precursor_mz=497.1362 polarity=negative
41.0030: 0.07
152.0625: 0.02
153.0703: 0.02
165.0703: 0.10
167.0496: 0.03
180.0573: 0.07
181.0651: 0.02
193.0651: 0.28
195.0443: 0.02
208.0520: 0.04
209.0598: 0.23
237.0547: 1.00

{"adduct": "[M-H]-", "formula": "C28H22N2O7", "class": "Phenylpropanoids and polyketides > Neoflavonoids > Neoflavones", "groups": "carboxylic acid; amide; phenol; benzene ring; indole", "name": "EiM07-29406", "smiles": "O=C(COc1ccc2c(-c3ccccc3)cc(=O)oc2c1)NC(Cc1c[nH]c2ccc(O)cc12)C(=O)O", "instrument": "Orbitrap ID-X, MSn scans merged into one pseudo-MS2", "collision_energy": "stepped or merged NCE 20/30/40/60"}
